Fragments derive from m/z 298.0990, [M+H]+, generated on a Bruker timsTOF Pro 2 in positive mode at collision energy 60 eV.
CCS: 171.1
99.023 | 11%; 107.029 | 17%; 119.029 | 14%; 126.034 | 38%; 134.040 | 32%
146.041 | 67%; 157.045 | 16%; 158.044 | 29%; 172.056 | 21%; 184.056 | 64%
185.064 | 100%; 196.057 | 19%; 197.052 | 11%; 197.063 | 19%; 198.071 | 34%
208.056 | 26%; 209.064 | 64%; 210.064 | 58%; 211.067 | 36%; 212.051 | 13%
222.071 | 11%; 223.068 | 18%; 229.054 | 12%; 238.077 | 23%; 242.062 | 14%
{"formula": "C16H12FN3O2", "precursor_ion": "C16H13FN3O2+", "groups": "carboxylic acid, benzene ring, pyridine, pyrazole, aryl fluoride", "smiles": "Cn1nccc1C=Cc1cc(C(=O)O)c2ccc(F)cc2n1"}
